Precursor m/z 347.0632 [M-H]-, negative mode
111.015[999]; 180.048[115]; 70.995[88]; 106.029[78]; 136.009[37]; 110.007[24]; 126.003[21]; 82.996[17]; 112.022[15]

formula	C17H17ClN2O2S
smiles	Cc1cc(NC(=O)C2CC2)sc1C(=O)NCc1ccccc1Cl
instrument	Bruker timsTOF Pro 2
collision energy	60 eV
ccs	189.9
